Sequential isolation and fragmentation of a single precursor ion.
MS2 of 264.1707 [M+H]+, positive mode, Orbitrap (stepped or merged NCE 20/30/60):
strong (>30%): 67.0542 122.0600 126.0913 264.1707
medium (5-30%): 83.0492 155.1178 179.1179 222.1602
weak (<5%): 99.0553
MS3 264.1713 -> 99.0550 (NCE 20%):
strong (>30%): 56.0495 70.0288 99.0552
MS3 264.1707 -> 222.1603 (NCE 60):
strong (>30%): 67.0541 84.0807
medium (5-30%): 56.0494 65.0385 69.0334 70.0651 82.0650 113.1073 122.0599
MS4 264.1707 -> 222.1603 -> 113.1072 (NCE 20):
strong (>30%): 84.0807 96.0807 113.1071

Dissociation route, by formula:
C14H22N3O2+ -(C10H15NO)-> C4H7N2O+
C14H22N3O2+ -(C2H2O)-> C12H20N3O+ -(C6H7NO)-> C6H13N2+
FORMULA: C14H21N3O2
SMILES: CC1(C)CC(=O)NCCN1Cc1ncc(C2CC2)o1
